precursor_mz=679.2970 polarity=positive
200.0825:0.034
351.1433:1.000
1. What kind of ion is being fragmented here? [2M+Na]+
2. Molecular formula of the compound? C17H20N4O3
3. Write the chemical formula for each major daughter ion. 351.1433 C17H20N4NaO3+, 200.0825 C11H10N3O+
4. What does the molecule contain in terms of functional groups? carboxylic acid; amide; benzene ring; pyrrolidine
5. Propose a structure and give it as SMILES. C(CC(=O)N1CCC(C)(C(=O)O)C1)c1nncn1-c1ccccc1
6. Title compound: 3-methyl-1-[3-(4-phenyl-4H-1,2,4-triazol-3-yl)propanoyl]pyrrolidine-3-carboxylic acid
7. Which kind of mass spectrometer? Bruker timsTOF Pro 2
8. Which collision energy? 20/40/60 eV combined
9. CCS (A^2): 250.6
